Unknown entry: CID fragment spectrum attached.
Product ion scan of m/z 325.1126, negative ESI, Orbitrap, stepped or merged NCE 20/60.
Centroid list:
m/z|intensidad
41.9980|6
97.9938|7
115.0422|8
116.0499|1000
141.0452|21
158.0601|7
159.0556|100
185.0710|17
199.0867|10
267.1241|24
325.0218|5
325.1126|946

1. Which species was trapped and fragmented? [M-H]-
2. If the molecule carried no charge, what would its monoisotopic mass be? 326.1201
3. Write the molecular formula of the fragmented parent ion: C17H17N4OS-
4. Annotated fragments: 159.0556 C9H7N2O-, 116.0499 C8H6N-
5. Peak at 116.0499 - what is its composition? C8H6N-
6. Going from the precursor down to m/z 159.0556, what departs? C8H10N2S
7. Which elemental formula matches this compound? C17H18N4OS
8. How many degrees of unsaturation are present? 11
9. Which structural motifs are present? amide; benzene ring; indole; piperidine; thiazole
10. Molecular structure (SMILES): O=C(NC1CCN(c2nccs2)CC1)c1ccc2cc[nH]c2c1
